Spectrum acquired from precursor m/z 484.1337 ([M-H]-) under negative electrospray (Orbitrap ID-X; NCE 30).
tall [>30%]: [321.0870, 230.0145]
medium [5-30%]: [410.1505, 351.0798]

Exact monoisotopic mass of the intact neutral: 485.1409. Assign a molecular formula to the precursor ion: C27H22N3O4S-. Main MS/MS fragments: 351.0798 C19H15N2O3S-; 230.0145 C11H6N2O2S-. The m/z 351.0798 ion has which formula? C19H15N2O3S-. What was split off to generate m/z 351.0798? C8H7NO. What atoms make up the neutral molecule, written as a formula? C27H23N3O4S. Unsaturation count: 18. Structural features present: amide; methoxy; thioether; benzene ring; furan; pyrimidine. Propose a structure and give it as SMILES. c1ccc2c(c1)oc1c(=O)n(Cc3cccc(OC)c3)c(SCC(=O)NCc3ccccc3)nc12.
